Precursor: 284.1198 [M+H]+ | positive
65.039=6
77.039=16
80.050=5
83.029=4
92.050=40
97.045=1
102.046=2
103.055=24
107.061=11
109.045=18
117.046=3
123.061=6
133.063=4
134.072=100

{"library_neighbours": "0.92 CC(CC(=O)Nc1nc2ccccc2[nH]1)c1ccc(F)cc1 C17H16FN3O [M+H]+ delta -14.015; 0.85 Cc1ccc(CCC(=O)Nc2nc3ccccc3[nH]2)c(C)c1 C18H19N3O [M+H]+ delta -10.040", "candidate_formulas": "C16H14FN3O (+1.5 ppm), C10H19ClFN3O3 (+9.3 ppm), C9H19FN3O4P (+9.9 ppm); 22 CHNOPSFCl formulas within 10 ppm", "formula": "C16H14FN3O", "fragments": "109.045 C7H6F+, 103.055 C8H7+, 77.039 C6H5+", "smiles": "O=C(CCc1ccccc1F)Nc1nc2ccccc2[nH]1", "name": "N-(1H-1,3-benzodiazol-2-yl)-3-(2-fluorophenyl)propanamide", "instrument": "Bruker timsTOF Pro 2", "collision_energy": "60 eV", "ccs": "162.7"}
